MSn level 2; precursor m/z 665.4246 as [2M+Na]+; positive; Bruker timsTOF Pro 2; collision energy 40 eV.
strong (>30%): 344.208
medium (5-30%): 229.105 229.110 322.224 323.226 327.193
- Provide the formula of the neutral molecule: C16H27N5O2
- Formula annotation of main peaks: 229.110 C12H13N4O+
- Structure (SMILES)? CC(C)c1nnc2n1CC(NC(=O)N1CCCC1CCO)CC2
